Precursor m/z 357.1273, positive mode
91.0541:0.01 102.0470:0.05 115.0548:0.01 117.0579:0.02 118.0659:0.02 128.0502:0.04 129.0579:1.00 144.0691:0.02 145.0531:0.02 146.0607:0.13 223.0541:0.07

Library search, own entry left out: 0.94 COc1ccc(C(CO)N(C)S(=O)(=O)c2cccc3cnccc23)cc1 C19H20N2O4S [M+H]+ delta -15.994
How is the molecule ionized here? [M+H]+
Formula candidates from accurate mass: C12H26ClN4O2PS (-0.7 ppm), C19H20N2O3S (+1.6 ppm), C8H21Cl2F3N8 (-5.1 ppm); 99 CHNOPSFCl formulas within 10 ppm
Candidate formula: C19H20N2O3S
Best-matching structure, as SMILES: c1cc2c(S(=O)(=O)N(C)C(CO)c3ccc(C)cc3)cccc2cn1
Instrument: Bruker timsTOF Pro 2
Which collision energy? 60 eV
CCS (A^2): 186.1
